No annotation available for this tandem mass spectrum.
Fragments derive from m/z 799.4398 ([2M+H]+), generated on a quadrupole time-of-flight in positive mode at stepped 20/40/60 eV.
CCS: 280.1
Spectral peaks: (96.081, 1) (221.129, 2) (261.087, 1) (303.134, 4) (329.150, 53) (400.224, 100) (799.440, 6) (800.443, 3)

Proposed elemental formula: C22H29N3O4
Unsaturation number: 10
What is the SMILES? COc1ccc(C(=O)N2CCCC2)cc1NC(=O)C1CC(=O)N(C2CCCC2)C1
